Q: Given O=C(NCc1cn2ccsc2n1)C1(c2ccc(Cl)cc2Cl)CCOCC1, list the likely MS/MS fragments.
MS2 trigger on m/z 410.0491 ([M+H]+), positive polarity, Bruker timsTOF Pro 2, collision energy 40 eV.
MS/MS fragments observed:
| m/z | rel. int. | ion |
|---|---|---|
| 137.017 | 100 | C6H5N2S+ |
| 158.977 | 39 | C7H5Cl2+ |
| 184.992 | 21 | C9H7Cl2+ |
| 229.019 | 19 | C11H11Cl2O+ |
| 172.992 | 15 | C8H7Cl2+ |
| 199.008 | 11 | C10H9Cl2+ |
| 211.008 | 9 | C11H9Cl2+ |
| 176.039 | 8 | C11H9Cl+ |
| 111.002 | 5 |  |
| 164.039 | 4 | C10H9Cl+ |
| 200.987 | 3 | C9H7Cl2O+ |
| 172.956 | 2 |  |
